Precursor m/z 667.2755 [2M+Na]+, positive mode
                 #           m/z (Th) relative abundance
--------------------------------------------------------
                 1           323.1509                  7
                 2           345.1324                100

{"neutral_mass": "322.1430", "formula": "C18H18N4O2", "precursor_ion": "C36H36N8NaO4+", "instrument": "Bruker timsTOF Pro 2", "collision_energy": "20 eV", "ccs": "245.8"}
